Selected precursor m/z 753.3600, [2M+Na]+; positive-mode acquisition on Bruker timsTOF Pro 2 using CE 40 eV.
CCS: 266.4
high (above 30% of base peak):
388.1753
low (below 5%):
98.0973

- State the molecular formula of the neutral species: C20H23N5O2
- Proposed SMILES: Cn1cc(CC(=O)N2CCCCCC2c2noc(-c3ccccc3)n2)cn1
